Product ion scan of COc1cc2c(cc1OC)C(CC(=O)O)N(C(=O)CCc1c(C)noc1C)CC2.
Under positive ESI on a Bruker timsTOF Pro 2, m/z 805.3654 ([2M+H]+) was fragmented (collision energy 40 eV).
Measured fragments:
tall [> 30 %]: 343.1654 [C19H23N2O4+] / 359.1975 [C20H27N2O4+] / 385.1765 [C21H25N2O5+]
medium [5–30 %]: 208.1337 [C12H18NO2+] / 234.1132 [C13H16NO3+] / 403.1872 [C21H27N2O6+]
